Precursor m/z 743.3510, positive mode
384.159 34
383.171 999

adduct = [2M+Na]+
formula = C18H24N4O4
instrument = Bruker timsTOF Pro 2
collision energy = 40 eV
ccs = 280.4
